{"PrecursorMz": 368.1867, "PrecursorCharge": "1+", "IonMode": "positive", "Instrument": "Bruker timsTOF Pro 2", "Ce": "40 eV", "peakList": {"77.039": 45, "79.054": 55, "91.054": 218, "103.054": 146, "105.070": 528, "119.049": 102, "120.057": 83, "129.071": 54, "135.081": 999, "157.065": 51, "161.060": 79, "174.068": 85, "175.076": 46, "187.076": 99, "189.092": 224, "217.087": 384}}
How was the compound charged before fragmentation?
[M+H]+
What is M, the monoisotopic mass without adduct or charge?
367.1784
What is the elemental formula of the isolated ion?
C22H26NO4+
Base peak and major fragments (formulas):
217.087 C13H13O3+; 135.081 C9H11O+; 105.070 C8H9+
What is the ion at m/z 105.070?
C8H9+
Anyone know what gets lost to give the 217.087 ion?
C9H13NO
Any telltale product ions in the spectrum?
91.054 = benzyl/tropylium
Molecular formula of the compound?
C22H25NO4
Rings/DBs:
11
Groups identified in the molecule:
amide; methoxy; benzene ring
Please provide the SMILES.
COCc1ccc(CNC(=O)C2CC23CCOc2ccc(OC)cc23)cc1
